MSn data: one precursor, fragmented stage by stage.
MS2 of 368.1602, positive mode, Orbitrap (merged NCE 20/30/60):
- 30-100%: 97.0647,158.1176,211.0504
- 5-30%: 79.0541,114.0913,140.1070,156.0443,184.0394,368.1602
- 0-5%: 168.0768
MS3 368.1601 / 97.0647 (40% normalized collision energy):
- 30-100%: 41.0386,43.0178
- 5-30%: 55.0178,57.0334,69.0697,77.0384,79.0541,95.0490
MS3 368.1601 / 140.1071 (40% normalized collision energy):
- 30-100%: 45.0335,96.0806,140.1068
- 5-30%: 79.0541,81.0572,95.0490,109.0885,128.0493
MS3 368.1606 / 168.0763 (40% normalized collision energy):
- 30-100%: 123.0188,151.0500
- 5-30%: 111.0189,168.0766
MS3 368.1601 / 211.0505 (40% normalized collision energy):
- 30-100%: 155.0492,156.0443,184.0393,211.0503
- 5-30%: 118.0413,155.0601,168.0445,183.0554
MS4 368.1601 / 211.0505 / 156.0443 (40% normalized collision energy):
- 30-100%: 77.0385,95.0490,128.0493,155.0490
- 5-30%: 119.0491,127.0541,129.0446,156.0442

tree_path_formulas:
C20H22N3O4+, minus C14H13N3O3 gives C6H9O+
C20H22N3O4+, minus C12H8N2O3 gives C8H14NO+
C20H22N3O4+, minus C13H12O2 gives C7H10N3O2+
C20H22N3O4+, minus C8H15NO2 gives C12H7N2O2+, minus C2HNO gives C10H6NO+
ADDUCT: [M+H]+
FORMULA: C20H21N3O4
SMILES: C(=O)(c1cn[nH]c1-c1cc2ccccc2o1)N1CCOC2(CCCOC2)C1
